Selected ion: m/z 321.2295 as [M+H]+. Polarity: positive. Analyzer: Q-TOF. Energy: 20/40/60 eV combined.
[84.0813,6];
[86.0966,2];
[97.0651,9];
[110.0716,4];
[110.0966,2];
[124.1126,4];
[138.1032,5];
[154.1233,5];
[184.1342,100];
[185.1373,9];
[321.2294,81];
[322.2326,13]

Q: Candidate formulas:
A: C15H33N2O3P (-2.0 ppm), C17H28N4O2 (+3.1 ppm), C16H32O6 (+7.3 ppm); 12 CHNOPSFCl formulas within 10 ppm
Q: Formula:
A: C17H28N4O2
Q: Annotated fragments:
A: 184.1342 C10H18NO2+; 154.1233 C9H16NO+; 138.1032 C7H12N3+; 124.1126 C8H14N+; 110.0716 C5H8N3+; 97.0651 C6H9O+; 84.0813 C5H10N+
Q: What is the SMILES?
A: CC1CN(Cc2nnc(C3CCC3)n2C)CC2(CCOCC2)O1
Q: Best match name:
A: 4-[(5-cyclobutyl-4-methyl-4H-1,2,4-triazol-3-yl)methyl]-2-methyl-1,9-dioxa-4-azaspiro[5.5]undecane
